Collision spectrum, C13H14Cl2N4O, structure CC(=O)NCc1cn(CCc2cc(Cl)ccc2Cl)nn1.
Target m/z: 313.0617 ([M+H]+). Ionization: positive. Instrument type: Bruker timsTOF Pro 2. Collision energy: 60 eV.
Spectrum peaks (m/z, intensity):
strong (>30%): 158.977
medium (5-30%): 89.039 101.039 102.046 123.000 124.008 129.070 136.008 137.015
weak (<5%): 99.000 132.961 162.024
Collision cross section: 164.9
